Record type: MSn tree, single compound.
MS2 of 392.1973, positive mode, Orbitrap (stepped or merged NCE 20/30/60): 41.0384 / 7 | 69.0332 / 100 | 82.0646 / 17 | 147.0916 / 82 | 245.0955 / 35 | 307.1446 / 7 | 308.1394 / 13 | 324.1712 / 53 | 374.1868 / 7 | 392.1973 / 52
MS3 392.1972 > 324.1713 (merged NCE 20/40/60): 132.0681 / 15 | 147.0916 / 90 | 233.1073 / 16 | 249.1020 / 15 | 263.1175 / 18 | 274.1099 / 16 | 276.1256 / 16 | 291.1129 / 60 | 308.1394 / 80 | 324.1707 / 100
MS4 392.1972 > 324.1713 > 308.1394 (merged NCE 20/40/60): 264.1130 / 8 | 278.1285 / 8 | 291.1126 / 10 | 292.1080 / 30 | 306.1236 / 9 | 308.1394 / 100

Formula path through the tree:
C23H26N3O3+ -(C4H4O)-> C19H22N3O2+ -(CH4)-> C18H18N3O2+
1. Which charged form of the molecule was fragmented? [M+H]+
2. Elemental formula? C23H25N3O3
3. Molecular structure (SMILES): CCC1=Nc2ccccc2N=C(NC(=O)C2CC2)C1c1ccc(OC)c(OC)c1
